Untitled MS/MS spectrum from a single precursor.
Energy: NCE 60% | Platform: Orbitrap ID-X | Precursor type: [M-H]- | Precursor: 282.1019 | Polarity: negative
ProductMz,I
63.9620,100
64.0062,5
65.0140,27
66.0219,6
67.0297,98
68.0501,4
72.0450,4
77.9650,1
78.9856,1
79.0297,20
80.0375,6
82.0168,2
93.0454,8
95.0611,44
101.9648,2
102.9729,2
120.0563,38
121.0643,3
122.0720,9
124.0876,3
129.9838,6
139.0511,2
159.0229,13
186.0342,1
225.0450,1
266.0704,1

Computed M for [M-H]-: 282.1019 + 1.0073 = 283.1092
At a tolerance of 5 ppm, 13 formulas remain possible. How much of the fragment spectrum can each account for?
C11H14FN5O3 +3.9 ppm, 71%
C11H17N5O2S -4.0 ppm, 99%
C9H11F2N9 -4.8 ppm, 70%
Since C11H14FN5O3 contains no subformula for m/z 63.9620, and C11H17N5O2S yields O2S-, the latter is preferred.
The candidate C11H17N5O2S wins on explained fragment intensity; error -4.0 ppm, RDBE 6.
Fragment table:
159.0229 C5H7N2O2S-, loss of C6H9N3
122.0720 C6H8N3-, loss of C5H8N2O2S
95.0611 C5H7N2-, loss of C6H9N3O2S
79.0297 C4H3N2-, loss of C7H13N3O2S
67.0297 C3H3N2-, loss of C8H13N3O2S
65.0140 C3HN2-, loss of C8H15N3O2S
63.9620 O2S-, loss of C11H16N5
Best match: CCn1cc(S(=O)(=O)Nc2c(C)c(C)nn2C)cn1 [C11H17N5O2S]
